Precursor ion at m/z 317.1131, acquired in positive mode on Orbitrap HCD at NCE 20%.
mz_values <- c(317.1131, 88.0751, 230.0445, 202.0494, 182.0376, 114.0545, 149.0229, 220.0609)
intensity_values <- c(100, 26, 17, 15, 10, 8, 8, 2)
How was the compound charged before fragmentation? [M+H]+. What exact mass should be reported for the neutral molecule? 316.1059. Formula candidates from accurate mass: C16H16N2O5 (-0.3 ppm), C13H20ClF3O3 (+1.6 ppm), C10H22Cl2N4O3 (-3.4 ppm), C11H16F4N2O4 (+3.8 ppm), C11H25ClN2O2S2 (+3.9 ppm); 28 CHNOPSFCl formulas within 5 ppm. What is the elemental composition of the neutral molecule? C16H16N2O5. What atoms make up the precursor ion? C16H17N2O5+. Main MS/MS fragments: 230.0445 C12H8NO4+, 202.0494 C11H8NO3+, 114.0545 C5H8NO2+, 88.0751 C4H10NO+. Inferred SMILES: O=C(Cc1cc(-c2ccc3c(c2)OCO3)on1)N1CCOCC1.
